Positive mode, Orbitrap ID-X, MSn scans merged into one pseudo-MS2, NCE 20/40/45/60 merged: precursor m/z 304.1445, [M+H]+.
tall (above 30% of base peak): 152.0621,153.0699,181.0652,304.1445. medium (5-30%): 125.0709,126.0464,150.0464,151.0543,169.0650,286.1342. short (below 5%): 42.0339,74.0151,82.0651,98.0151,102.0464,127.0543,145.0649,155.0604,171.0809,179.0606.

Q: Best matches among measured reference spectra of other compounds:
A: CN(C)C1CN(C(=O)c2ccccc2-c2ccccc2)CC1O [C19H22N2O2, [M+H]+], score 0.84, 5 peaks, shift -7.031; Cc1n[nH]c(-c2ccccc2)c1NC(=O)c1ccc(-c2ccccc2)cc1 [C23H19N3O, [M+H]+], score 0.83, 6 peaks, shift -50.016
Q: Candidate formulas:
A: C19H17N3O (+0.2 ppm), C7H20F2N7O2P (-3.9 ppm), C8H20ClF2N7O (-4.5 ppm); 14 CHNOPSFCl formulas within 5 ppm
Q: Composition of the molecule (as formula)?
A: C19H17N3O
Q: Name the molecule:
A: N-(4,6-dimethyl-2-pyrimidinyl)[1,1'-biphenyl]-4-carboxamide
Q: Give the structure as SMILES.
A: Cc1cc(C)nc(NC(=O)c2ccc(-c3ccccc3)cc2)n1
